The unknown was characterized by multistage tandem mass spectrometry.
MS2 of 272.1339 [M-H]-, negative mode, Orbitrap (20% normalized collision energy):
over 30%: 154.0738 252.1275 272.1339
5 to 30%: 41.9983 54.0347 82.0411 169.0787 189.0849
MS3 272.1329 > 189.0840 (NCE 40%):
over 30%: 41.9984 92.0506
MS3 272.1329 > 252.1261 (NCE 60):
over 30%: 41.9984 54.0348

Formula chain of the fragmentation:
C11H16F2N5O- -(C3H5N3)-> C8H11F2N2O-
C11H16F2N5O- -(FH)-> C11H15FN5O-
- Assigned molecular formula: C11H17F2N5O
- Give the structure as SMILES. FC1(F)CCC(NC(=O)NCc2cnnn2C)CC1
